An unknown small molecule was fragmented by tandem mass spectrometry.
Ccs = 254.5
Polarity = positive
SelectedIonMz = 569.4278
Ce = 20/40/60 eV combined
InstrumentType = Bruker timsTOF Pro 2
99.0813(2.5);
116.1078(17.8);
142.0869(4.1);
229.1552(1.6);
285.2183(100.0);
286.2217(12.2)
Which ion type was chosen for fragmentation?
[2M+H]+
Precursor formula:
C30H57N4O6+
Which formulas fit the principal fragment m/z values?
285.2183 C15H29N2O3+; 142.0869 C7H12NO2+; 116.1078 C6H14NO+
Peak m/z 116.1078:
C6H14NO+
Elemental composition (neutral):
C15H28N2O3
Compute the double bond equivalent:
3
2D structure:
CC(C)(C)OC1CC(NC(=O)N2CCC(CCO)C2)C1
